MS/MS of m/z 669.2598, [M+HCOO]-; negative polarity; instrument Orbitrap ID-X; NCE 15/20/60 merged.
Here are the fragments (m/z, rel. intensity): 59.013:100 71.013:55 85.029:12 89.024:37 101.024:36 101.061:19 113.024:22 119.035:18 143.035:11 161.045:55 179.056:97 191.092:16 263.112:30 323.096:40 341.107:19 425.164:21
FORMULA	C27H44O16
GROUPS	ester; alcohol; glycoside
SMILES	CC(C)CC(=O)OC1OC=C(COC2OC(COC3OC(CO)C(O)C(O)C3O)C(O)C(O)C2O)C2CC(O)C(CO)C12
NAME	Kanokoside D
